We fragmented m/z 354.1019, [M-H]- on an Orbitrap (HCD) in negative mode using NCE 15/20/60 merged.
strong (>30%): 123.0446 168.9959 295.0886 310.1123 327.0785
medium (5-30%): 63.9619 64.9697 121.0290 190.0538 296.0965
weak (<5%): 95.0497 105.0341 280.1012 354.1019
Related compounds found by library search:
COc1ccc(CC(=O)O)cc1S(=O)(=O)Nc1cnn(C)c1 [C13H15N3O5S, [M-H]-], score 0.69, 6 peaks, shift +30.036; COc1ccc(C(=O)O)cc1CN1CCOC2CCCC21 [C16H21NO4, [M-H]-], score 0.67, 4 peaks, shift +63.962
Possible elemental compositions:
C13H23Cl2F4NO (-0.3 ppm), C12H17F4N5OS (+0.5 ppm), C16H21NO6S (+0.6 ppm), C12H20F2N3O5P (-4.8 ppm); 43 CHNOPSFCl formulas within 5 ppm
Identify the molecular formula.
C16H21NO6S
Assign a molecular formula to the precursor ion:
C16H20NO6S-
Substructure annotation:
carboxylic acid, methoxy, sulfonamide, benzene ring, piperidine
What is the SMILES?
C1CC2(CCN(S(=O)(=O)c3cc(CC(=O)O)ccc3OC)CC2)O1
